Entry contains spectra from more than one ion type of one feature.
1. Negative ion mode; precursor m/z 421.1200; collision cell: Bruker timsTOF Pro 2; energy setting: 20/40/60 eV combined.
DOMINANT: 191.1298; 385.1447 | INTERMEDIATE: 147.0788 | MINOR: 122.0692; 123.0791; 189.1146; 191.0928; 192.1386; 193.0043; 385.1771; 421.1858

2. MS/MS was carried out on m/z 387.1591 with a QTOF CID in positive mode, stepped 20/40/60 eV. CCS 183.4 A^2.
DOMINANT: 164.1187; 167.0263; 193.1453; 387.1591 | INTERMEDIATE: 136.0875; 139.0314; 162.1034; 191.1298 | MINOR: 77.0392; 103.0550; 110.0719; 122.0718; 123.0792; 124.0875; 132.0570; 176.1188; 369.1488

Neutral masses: 386.1506 from 421.1200 as [M+Cl]-, 386.1518 from 387.1591 as [M+H]+.
What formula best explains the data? C20H23ClN4O2. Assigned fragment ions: from the [M+Cl]- precursor, 385.1447 C20H22ClN4O2-; 191.1298 C10H15N4-. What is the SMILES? O=C(Cc1cc(Cl)cc2c1OCC2)N1CCCC(c2n[nH]c(C3CC3)n2)C1.
